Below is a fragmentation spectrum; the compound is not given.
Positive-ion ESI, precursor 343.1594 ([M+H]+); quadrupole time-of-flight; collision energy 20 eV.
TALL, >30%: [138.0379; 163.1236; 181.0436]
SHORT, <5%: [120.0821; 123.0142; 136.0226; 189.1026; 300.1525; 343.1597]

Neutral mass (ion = [M+H]+): 343.1594 - 1.0073 = 342.1521 Da.
Taking C18H22N4OS from the 54 candidates at 10 ppm (+2.0 ppm error, RDBE 10).
Fragment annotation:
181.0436 C8H9N2OS+, loss of C10H14N2
163.1236 C10H15N2+, loss of C8H8N2OS
138.0379 C7H8NS+, loss of C11H15N3O
136.0226 C7H6NS+, loss of C11H17N3O
Give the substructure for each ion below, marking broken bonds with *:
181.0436 *C(=O)NC(c1nccs1)C1CC1
163.1236 *N1CCN(c2ccccc2)CC1
138.0379 *C(c1nccs1)C1CC1
136.0226 *C(c1nccs1)C1CC1
Identified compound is N-[cyclopropyl(1,3-thiazol-2-yl)methyl]-4-phenylpiperazine-1-carboxamide; C18H22N4OS; O=C(NC(c1nccs1)C1CC1)N1CCN(c2ccccc2)CC1
